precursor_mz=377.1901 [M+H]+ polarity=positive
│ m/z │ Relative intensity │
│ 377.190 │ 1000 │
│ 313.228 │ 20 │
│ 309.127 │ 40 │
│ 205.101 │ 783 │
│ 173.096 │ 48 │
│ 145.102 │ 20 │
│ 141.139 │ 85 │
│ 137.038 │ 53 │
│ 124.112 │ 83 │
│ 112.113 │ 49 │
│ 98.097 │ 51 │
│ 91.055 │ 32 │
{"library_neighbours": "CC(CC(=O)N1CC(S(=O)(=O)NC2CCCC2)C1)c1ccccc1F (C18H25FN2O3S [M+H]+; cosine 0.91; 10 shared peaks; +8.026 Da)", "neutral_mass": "376.1821", "formula": "C20H28N2O3S", "precursor_ion": "C20H29N2O3S+", "fragments": "205.101 C8H17N2O2S+; 124.112 C8H14N+; 98.097 C6H12N+", "diagnostic_ions": "91.055 = benzyl/tropylium", "smiles": "O=C(CC1CC(c2ccccc2)C1)N1CC(S(=O)(=O)NC2CCCC2)C1", "instrument": "Bruker timsTOF Pro 2", "collision_energy": "20 eV", "ccs": "197.4"}
